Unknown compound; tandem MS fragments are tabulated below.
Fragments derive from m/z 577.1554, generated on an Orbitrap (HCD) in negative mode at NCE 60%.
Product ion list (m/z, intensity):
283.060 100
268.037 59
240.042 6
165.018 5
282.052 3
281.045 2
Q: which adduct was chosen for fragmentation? [M-H]-. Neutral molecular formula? C27H30O14. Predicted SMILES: COc1cc(OC2OC(COC3OCC(O)C(O)C3O)C(O)C(O)C2O)c2c(=O)cc(-c3ccc(O)cc3)oc2c1. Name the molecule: Yuankanin. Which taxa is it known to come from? Daphne pedunculata, Daphne gnidium, Daphne feddei and others.
